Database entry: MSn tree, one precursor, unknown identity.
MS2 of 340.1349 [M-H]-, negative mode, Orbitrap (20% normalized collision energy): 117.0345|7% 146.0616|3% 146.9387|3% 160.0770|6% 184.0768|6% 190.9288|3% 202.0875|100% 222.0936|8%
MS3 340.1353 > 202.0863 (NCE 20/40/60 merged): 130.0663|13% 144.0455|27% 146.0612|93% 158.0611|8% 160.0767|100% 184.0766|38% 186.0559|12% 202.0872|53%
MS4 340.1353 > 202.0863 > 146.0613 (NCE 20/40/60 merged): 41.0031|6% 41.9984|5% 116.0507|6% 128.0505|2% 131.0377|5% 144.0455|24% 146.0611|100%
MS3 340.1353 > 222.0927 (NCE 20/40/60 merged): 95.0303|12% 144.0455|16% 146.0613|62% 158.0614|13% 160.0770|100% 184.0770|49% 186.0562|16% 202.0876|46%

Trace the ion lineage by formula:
C20H19FNO3- -(C8H7FO)-> C12H12NO2- -(C3H4O)-> C9H8NO-
FORMULA	C20H20FNO3
SMILES	CC(O)(CNC(=O)CCc1ccccc1F)c1cc2ccccc2o1
NAME	N-[2-(1-benzofuran-2-yl)-2-hydroxypropyl]-3-(2-fluorophenyl)propanamide
